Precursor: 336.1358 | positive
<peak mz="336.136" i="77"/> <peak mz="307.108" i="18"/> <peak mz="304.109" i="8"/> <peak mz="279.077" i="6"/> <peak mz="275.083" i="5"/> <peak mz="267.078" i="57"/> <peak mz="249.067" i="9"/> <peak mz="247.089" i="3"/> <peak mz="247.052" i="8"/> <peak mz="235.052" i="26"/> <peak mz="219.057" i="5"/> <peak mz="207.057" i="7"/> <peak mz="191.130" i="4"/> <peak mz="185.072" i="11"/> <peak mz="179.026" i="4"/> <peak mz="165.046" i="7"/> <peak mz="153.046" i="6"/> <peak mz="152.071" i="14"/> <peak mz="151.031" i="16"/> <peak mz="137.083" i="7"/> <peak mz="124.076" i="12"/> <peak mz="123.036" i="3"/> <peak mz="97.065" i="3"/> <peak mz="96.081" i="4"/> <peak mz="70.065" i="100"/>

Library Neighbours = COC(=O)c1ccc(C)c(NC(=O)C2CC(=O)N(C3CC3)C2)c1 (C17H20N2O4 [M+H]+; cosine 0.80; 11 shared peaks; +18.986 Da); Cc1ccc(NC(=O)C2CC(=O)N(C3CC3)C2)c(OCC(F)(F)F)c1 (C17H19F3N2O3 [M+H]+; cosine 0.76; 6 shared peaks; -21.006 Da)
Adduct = [M+H]+
Neutral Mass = 335.1281
Formula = C16H18FN3O4
Fragments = 307.108 C15H16FN2O4+; 267.078 C12H12FN2O4+; 235.052 C11H8FN2O3+; 185.072 C8H10FN2O2+; 152.071 C8H10NO2+; 151.031 C7H4FN2O+; 124.076 C7H10NO+; 70.065 C4H8N+
Name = methyl N-[5-(1-cyclopropyl-5-oxopyrrolidine-3-amido)-2-fluorophenyl]carbamate
Smiles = COC(=O)Nc1cc(NC(=O)C2CC(=O)N(C3CC3)C2)ccc1F
Instrument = Bruker timsTOF Pro 2
Collision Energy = 20/40/60 eV combined
Ccs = 172.3
